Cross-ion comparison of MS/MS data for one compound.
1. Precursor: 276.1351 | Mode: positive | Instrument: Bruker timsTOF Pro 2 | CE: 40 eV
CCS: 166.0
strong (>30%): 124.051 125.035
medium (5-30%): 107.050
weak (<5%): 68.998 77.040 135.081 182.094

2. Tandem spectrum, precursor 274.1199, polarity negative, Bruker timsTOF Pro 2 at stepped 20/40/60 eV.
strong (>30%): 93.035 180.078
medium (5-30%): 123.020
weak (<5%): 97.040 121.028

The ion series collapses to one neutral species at 275.1278 from 276.1351 as [M+H]+, 275.1272 from 274.1199 as [M-H]-.
Question: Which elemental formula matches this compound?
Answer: C14H17N3O3
Question: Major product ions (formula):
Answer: from the [M+H]+ precursor, 125.035 C5H5N2O2+, 124.051 C5H6N3O+, 107.050 C7H7O+, 77.040 C6H5+
Question: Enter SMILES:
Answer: Cc1n[nH]c(C(=O)NC(C)COc2ccccc2)c1O
